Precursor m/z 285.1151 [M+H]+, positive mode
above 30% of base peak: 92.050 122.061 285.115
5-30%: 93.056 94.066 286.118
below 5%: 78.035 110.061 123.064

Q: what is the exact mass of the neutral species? 284.1073. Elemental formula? C15H13FN4O. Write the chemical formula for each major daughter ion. 122.061 C7H8NO+. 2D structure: c1(NCc2cccnc2OC)ncnc2c(F)cccc12. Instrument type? Bruker timsTOF Pro 2. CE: stepped 20/40/60 eV. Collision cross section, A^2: 162.6.
